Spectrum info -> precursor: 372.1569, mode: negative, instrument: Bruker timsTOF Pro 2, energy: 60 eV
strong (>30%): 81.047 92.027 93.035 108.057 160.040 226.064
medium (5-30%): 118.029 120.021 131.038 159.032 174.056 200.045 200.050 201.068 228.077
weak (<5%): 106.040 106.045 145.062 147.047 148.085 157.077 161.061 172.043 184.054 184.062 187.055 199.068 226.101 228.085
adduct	[M-H]-
fragments	226.064 C12H8N3O2-; 131.038 C8H5NO-; 108.057 C5H6N3-; 93.035 C6H5O-; 92.027 C4H2N3-
formula	C19H23N3O5
groups	carboxylic acid; amide; benzene ring; pyrazole
smiles	CC(C)(C(=O)O)n1cc(NC(=O)c2ccc(OC3CCOCC3)cc2)cn1
name	2-methyl-2-{4-[4-(oxan-4-yloxy)benzamido]-1H-pyrazol-1-yl}propanoic acid
